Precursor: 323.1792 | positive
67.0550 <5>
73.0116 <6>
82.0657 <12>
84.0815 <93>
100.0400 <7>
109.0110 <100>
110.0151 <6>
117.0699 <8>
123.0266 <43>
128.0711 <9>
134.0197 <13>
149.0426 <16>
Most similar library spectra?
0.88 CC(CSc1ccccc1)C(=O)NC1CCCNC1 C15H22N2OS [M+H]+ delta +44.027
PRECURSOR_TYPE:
[M+H]+
Formulas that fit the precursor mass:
C17H26N2O2S (+1.3 ppm), C12H21F3N6O (-3.0 ppm), C15H31O3PS (-3.8 ppm); 29 CHNOPSFCl formulas within 10 ppm
Top-ranked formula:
C17H26N2O2S
What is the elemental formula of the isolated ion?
C17H27N2O2S+
Major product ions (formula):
149.0426 C9H9S+; 134.0197 C8H6S+; 123.0266 C7H7S+; 109.0110 C6H5S+; 84.0815 C5H10N+
Give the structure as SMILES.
CCOC1CCN(C(=O)NCC(C)Sc2ccccc2)CC1
MS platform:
Bruker timsTOF Pro 2
CE:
60 eV
Collision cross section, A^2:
180.1
